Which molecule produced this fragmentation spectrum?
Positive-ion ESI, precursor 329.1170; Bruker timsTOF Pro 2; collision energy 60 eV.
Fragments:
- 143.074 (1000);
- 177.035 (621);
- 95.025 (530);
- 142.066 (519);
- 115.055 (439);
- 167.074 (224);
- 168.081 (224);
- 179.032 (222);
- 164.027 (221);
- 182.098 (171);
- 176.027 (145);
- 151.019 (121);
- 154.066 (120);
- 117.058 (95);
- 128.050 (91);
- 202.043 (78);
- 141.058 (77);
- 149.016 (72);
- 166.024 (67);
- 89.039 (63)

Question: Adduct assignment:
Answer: [M+H]+
Question: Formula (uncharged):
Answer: C17H17ClN4O
Question: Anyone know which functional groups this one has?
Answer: amide; benzene ring; indole; pyrazole; aryl chloride
Question: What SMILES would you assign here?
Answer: O=C(NCCc1c[nH]c2ccc(Cl)cc12)c1ccnn1C1CC1
